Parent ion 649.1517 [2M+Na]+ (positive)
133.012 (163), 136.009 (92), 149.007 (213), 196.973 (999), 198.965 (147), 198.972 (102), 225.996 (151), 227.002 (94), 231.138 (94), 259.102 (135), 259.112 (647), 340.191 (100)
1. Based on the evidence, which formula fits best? C14H19NO3S2
2. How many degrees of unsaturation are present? 6
3. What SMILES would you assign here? CC(C)C(C)(O)CNS(=O)(=O)c1cc2ccccc2s1
4. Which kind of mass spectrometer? Bruker timsTOF Pro 2
5. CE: 60 eV
6. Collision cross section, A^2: 255.3
